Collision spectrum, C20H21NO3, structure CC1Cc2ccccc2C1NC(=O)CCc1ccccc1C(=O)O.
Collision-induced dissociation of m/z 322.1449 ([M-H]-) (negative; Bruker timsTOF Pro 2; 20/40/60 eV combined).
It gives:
**s [> 30 %]** 278.1556 [C19H20NO-] 322.1446 [C20H20NO3-] 148.0766 [C9H10NO-]
**m [5–30 %]** 129.0707 [C10H9-] 131.0500 [C9H7O-]
Ion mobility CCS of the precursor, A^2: 177.4
